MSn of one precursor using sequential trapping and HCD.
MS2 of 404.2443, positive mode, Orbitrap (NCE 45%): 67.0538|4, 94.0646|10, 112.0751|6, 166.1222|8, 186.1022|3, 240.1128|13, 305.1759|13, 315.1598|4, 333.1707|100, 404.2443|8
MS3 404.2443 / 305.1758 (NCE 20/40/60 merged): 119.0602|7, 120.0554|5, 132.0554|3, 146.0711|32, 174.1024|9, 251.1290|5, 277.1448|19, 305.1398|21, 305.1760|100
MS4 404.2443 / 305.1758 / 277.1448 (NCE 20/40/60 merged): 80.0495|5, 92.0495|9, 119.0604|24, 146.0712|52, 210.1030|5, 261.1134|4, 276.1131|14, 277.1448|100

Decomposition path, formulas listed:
C24H30N5O+, minus C5H9NO gives C19H21N4+, minus C2H4 gives C17H17N4+
Which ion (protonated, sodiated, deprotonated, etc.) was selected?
[M+H]+
Chemical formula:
C24H29N5O
In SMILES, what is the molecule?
Cc1ccc(-c2cc3c(N4CCCC(C(=O)NCC5CC5)C4)nccn3n2)c(C)c1
